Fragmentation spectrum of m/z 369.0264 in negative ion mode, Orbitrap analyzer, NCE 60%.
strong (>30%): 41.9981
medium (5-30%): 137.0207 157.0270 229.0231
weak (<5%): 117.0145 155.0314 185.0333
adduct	[M-H]-
neutral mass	370.0332
formula	C16H10ClF3N2O3
smiles	C(F)(F)(F)c1ccc(-c2nn(Cc3cc(Cl)ccc3O)c(=O)o2)cc1
